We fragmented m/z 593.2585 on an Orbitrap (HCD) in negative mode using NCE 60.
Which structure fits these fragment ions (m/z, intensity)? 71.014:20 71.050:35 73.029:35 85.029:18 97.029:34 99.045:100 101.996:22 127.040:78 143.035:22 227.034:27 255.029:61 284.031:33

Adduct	[M+HCOO]-
Formula	C29H40O10
Smiles	CC1CC(O)C2(O)OC3CC4(C=O)C(CCC5C4CCC4(C)C(O)(C6=CC(=O)OC6)CCC54O)CC3OC2O1
